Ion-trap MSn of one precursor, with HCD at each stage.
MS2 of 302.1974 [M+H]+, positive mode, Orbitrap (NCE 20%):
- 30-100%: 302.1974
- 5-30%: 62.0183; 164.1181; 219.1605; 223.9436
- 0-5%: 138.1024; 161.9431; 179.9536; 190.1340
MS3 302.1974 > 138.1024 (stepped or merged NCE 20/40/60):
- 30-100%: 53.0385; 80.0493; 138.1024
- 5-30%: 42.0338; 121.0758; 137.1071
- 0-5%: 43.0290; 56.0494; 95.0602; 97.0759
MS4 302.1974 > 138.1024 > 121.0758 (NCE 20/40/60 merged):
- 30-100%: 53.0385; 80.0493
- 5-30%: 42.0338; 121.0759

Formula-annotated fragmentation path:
C16H24N5O+ -(C9H12N2O)-> C7H12N3+ -(H3N)-> C7H9N2+
FORMULA: C16H23N5O
SMILES: Cc1nc(C)c(C)c(N2CCN(Cc3cc(C)on3)CC2)n1
